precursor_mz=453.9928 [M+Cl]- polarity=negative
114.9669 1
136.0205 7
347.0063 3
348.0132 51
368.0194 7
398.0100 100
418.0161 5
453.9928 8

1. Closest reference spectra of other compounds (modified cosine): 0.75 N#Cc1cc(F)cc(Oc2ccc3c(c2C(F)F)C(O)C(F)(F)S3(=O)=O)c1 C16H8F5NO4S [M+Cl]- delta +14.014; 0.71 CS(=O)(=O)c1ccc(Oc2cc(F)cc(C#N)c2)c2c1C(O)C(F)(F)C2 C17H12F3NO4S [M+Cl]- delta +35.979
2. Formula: C17H10F5NO4S
3. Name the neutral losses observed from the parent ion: ClH (hydrogen chloride) to 418.0161
4. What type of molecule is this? Organic oxygen compounds > Organooxygen compounds > Ethers
5. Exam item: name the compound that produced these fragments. (Rac)-PT2399
6. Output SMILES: Fc1cc(C#N)cc(Oc2ccc(S(=O)(=O)C(F)F)c3c2CC(F)(F)C3O)c1
7. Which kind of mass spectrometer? Orbitrap ID-X
8. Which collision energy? NCE 20%
